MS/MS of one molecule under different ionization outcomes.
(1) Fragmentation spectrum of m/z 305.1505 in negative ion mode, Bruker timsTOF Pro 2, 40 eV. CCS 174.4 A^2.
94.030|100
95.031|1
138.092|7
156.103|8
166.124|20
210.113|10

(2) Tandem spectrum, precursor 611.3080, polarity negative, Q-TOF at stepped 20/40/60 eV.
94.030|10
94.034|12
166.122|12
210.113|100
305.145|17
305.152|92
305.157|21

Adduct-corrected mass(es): 306.1578 from 305.1505 as [M-H]-; 306.1576 from 611.3080 as [2M-H]-.
What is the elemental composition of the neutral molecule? C16H22N2O4
Annotate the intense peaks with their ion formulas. from the [2M-H]- precursor, 305.152 C16H21N2O4-, 210.113 C11H16NO3-, 166.122 C10H16NO-, 94.030 C5H4NO-
Report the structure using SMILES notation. O=C(O)CCC1CCCCN1C(=O)CCn1ccccc1=O
Compound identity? 3-{1-[3-(2-oxo-1,2-dihydropyridin-1-yl)propanoyl]piperidin-2-yl}propanoic acid
